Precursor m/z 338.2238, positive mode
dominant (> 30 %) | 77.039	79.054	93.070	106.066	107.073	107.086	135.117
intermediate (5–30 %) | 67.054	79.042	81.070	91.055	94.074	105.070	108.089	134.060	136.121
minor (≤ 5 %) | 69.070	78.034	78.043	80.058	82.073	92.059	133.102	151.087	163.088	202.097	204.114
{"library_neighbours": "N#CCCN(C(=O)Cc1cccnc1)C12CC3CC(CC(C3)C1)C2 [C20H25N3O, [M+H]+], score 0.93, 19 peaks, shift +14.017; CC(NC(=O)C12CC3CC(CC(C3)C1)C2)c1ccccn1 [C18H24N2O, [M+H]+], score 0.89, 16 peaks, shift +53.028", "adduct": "[M+H]+", "neutral_mass": "337.2154", "formula": "C21H27N3O", "smiles": "CC(C(=O)N(CCC#N)C12CC3CC(CC(C3)C1)C2)c1cccnc1", "name": "N-(adamantan-1-yl)-N-(2-cyanoethyl)-2-(pyridin-3-yl)propanamide", "instrument": "Bruker timsTOF Pro 2", "collision_energy": "60 eV", "ccs": "185.4"}
